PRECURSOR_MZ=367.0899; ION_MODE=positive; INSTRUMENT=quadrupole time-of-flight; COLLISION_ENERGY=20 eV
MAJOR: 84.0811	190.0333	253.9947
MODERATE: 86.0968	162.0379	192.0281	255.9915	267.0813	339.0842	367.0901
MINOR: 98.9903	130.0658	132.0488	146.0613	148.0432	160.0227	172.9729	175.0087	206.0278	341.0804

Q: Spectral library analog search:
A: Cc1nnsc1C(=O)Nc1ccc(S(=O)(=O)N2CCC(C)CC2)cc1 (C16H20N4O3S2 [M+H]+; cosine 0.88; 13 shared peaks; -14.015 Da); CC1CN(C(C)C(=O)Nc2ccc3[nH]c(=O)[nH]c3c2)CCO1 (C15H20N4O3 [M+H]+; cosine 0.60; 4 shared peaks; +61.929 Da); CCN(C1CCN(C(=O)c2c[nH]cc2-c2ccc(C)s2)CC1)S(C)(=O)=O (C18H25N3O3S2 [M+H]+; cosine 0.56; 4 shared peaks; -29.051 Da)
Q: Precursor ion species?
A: [M+H]+
Q: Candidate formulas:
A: C11H15FN4O9 (+0.9 ppm), C15H18N4O3S2 (+1.6 ppm), C13H25Cl2FO4S (-2.3 ppm); 152 CHNOPSFCl formulas within 10 ppm
Q: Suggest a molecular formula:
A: C15H18N4O3S2
Q: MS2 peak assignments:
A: 190.0333 C10H8NOS+, 86.0968 C5H12N+, 84.0811 C5H10N+
Q: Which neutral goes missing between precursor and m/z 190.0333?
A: C5H11N3O2S
Q: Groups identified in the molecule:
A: amide; sulfonamide; benzene ring; piperidine
Q: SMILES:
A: Cc1nnsc1C(=O)Nc1ccc(S(=O)(=O)N2CCCCC2)cc1
